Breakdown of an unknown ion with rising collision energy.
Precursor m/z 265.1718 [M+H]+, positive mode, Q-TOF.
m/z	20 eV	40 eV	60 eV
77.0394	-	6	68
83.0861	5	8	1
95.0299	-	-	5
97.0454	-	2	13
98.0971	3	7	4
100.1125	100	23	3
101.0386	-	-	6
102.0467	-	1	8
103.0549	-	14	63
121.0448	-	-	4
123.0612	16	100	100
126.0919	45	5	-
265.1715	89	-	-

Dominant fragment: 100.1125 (C6H14N+) at low energy, 123.0612 (C8H8F+) at high energy.
Q: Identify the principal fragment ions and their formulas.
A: 126.0919 C7H12NO+; 123.0612 C8H8F+; 100.1125 C6H14N+; 97.0454 C6H6F+
Q: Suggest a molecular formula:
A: C15H21FN2O
Q: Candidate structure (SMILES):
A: Cc1ccc(CNC(=O)N2CCCCC2C)cc1F
Q: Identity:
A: N-[(3-fluoro-4-methylphenyl)methyl]-2-methylpiperidine-1-carboxamide
